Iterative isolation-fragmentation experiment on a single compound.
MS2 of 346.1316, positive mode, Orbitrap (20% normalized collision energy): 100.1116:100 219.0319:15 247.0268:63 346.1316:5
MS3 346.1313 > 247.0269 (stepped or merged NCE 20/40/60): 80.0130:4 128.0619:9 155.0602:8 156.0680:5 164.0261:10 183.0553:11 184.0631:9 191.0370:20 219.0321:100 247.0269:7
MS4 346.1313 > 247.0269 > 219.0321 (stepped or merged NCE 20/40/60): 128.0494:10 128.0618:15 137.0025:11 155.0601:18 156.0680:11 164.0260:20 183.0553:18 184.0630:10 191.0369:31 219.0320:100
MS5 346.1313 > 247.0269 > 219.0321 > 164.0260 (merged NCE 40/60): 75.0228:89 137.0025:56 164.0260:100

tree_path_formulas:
C18H21ClN3O2+ -(C6H13N)-> C12H8ClN2O2+ -(CO)-> C11H8ClN2O+ -(C2HNO)-> C9H7ClN+
1. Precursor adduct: [M+H]+
2. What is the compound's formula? C18H20ClN3O2
3. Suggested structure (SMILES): O=C(Cn1nc(-c2ccc(Cl)cc2)ccc1=O)N1CCCCCC1
4. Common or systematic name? 2-(2-(azepan-1-yl)-2-oxoethyl)-6-(4-chlorophenyl)pyridazin-3(2H)-one
